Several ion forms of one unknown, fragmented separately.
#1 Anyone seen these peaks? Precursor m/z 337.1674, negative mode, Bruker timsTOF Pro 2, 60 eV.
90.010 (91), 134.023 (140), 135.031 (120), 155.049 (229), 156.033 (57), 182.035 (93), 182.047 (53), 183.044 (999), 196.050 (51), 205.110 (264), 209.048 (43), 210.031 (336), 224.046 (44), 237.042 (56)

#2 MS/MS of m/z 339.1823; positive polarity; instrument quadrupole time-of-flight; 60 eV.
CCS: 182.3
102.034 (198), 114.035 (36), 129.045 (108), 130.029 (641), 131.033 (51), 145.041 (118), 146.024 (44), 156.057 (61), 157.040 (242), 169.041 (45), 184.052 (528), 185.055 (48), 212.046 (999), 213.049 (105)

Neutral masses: 338.1747 from 337.1674 as [M-H]-, 338.1750 from 339.1823 as [M+H]+.
1. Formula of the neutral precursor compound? C19H22N4O2
2. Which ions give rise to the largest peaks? from the [M-H]- precursor, 237.042 C12H5N4O2-; 224.046 C12H6N3O2-; 210.031 C11H4N3O2-; 196.050 C11H6N3O-; 182.035 C10H4N3O-
3. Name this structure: N-cyclopropyl-N-(3-methylbutyl)-5-oxo-1H,5H-pyrazolo[1,5-a]quinazoline-3-carboxamide
4. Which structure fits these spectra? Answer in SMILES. CC(C)CCN(C(=O)c1c[nH]n2c1nc(=O)c1ccccc12)C1CC1
